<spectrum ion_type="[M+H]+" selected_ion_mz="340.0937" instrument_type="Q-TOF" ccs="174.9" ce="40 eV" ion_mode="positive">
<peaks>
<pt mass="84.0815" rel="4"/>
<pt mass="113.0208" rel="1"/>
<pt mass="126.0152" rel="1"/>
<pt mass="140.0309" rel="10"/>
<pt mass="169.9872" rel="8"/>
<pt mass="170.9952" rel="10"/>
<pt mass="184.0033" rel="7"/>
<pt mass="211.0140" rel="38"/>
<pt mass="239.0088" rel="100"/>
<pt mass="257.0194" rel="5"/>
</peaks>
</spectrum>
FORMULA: C15H15F2N3O2S
SMILES: O=C(c1csc(Nc2cc(F)cc(F)c2)n1)N1CCCC(O)C1
NAME: 1-{2-[(3,5-difluorophenyl)amino]-1,3-thiazole-4-carbonyl}piperidin-3-ol
